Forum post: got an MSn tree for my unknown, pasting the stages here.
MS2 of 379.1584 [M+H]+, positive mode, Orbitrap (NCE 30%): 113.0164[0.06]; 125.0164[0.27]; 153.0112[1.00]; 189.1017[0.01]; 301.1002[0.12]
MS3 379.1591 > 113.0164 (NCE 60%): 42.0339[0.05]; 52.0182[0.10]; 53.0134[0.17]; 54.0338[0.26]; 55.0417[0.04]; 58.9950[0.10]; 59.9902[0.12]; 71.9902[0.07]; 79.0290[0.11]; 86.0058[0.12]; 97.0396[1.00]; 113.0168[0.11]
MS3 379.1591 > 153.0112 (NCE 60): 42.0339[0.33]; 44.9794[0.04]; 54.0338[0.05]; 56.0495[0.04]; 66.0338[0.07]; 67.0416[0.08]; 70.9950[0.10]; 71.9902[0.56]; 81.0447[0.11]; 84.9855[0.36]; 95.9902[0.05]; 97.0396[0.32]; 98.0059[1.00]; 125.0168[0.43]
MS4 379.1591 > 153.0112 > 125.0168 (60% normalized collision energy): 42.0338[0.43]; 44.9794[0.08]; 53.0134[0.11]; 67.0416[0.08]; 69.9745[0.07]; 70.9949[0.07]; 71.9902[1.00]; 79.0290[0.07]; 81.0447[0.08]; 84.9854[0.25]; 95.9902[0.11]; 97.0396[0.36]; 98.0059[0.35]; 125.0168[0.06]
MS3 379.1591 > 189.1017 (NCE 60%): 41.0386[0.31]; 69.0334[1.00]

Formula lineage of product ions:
C21H23N4OS+ -(C17H18N2O)-> C4H5N2S+
C21H23N4OS+ -(C15H18N2)-> C6H5N2OS+ -(CO)-> C5H5N2S+
1. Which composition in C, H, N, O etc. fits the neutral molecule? C21H22N4OS
2. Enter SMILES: C1CCc2c(c(C#N)c(NC(=O)CSc3ncccn3)c3c2CCCC3)C1
